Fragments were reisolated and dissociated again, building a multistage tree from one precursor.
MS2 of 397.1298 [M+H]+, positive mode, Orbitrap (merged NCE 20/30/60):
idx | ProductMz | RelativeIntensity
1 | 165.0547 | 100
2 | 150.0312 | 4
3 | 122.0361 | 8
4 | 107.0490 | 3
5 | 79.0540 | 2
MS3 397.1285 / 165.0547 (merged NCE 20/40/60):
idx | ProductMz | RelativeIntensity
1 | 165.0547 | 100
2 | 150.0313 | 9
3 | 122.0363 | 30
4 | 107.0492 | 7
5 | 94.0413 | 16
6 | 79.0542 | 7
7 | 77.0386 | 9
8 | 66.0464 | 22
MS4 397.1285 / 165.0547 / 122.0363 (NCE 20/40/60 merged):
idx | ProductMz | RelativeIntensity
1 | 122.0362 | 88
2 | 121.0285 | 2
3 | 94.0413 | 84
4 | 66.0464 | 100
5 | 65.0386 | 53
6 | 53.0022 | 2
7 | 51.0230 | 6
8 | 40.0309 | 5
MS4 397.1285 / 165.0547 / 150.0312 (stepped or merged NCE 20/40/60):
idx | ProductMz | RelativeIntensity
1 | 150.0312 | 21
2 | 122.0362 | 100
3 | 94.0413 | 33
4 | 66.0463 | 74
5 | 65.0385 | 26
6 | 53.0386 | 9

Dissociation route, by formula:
C22H21O7+, minus C13H12O4 gives C9H9O3+, minus C2H3O gives C7H6O2+
C22H21O7+, minus C13H12O4 gives C9H9O3+, minus CH3 gives C8H6O3+
What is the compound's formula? C22H20O7. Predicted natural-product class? Polyketides > Chromanes. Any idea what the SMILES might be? CC=CC1=CC2=CC(=O)C(C)(OC(=O)c3c(C)cc(O)cc3OC)C(=O)C2=CO1. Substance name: [7-methyl-6,8-dioxo-3-[(E)-prop-1-enyl]isochromen-7-yl] 4-hydroxy-2-methoxy-6-methylbenzoate.
